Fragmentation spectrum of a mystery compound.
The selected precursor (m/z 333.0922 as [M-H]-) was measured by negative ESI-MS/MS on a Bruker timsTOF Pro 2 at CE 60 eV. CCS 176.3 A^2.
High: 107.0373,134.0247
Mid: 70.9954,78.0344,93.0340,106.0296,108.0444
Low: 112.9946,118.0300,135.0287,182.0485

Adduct [M-H]- -> M = 333.0922 + 1.0073 = 334.0995 Da
Elemental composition C16H18N2O4S (+2.2 ppm, RDBE 9), picked from 89 formulas within 10 ppm.
With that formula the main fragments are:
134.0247 C7H4NO2-, loss of C9H13NO2S
107.0373 C6H5NO-, loss of C10H12NO3S
106.0296 C6H4NO-, loss of C10H13NO3S
93.0340 C6H5O-, loss of C10H12N2O3S
78.0344 C5H4N-, loss of C11H13NO4S
Fragment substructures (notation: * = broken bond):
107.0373 *Nc1ccc(O)c(*)c1
106.0296 *Nc1ccc(O)c(*)c1
93.0340 *c1ccc(O)c(*)c1
Record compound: 5-[2-(2-tert-butyl-1,3-thiazol-4-yl)acetamido]-2-hydroxybenzoic acid [C16H18N2O4S] CC(C)(C)c1nc(CC(=O)Nc2ccc(O)c(C(=O)O)c2)cs1
